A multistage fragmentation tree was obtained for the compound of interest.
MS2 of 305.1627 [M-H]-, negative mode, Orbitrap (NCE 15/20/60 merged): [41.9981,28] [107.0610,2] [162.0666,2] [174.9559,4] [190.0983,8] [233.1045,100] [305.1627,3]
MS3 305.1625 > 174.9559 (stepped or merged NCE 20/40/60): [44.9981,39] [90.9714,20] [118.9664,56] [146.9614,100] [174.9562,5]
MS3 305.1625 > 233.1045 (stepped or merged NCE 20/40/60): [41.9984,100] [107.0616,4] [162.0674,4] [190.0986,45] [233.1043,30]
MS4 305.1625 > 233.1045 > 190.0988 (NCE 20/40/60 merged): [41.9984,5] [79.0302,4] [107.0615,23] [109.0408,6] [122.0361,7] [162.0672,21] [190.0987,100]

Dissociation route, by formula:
C15H21N4O3- -(C4H8O)-> C11H13N4O2- -(CHNO)-> C10H12N3O-
{"formula": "C15H22N4O3", "smiles": "Cc1cc(=O)[nH]c(N2CCCC(NC(=O)OCC3CC3)C2)n1"}
